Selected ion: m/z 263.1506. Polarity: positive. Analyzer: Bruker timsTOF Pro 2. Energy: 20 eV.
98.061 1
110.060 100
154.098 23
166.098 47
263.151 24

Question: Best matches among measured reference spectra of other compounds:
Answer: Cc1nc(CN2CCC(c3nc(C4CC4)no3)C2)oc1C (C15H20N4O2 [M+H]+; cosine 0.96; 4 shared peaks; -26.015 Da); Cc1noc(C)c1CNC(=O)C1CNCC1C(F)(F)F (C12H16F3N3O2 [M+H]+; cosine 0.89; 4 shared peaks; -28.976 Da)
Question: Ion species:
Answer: [M+H]+
Question: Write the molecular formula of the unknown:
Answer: C13H18N4O2
Question: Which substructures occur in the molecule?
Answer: tertiary amine, pyrrolidine
Question: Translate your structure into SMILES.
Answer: Cc1noc(C2CCN(Cc3nc(C)c(C)o3)C2)n1
Question: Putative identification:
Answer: 5-{1-[(4,5-dimethyl-1,3-oxazol-2-yl)methyl]pyrrolidin-3-yl}-3-methyl-1,2,4-oxadiazole
